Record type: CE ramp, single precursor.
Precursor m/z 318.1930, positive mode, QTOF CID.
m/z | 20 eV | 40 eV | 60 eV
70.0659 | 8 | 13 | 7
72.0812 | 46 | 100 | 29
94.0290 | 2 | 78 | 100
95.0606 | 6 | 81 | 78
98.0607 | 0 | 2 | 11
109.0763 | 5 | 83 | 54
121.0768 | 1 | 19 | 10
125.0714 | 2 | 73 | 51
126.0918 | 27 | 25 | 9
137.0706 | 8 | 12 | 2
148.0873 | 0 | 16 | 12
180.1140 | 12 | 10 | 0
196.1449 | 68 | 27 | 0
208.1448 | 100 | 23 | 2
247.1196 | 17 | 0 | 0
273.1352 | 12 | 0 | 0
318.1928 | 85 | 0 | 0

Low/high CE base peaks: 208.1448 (C11H18N3O+) / 94.0290 (C5H4NO+).
Adduct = [M+H]+
Fragments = 273.1352 C14H17N4O2+, 247.1196 C12H15N4O2+, 208.1448 C11H18N3O+, 196.1449 C10H18N3O+, 180.1140 C9H14N3O+, 148.0873 C8H10N3+, 137.0706 C7H9N2O+, 126.0918 C7H12NO+
Formula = C16H23N5O2
Smiles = CCN1CCOC(CNC(=O)c2ccc[nH]2)C1c1cnn(C)c1
Name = N-{[(2S,3S)-4-ethyl-3-(1-methyl-1H-pyrazol-4-yl)morpholin-2-yl]methyl}-1H-pyrrole-2-carboxamide
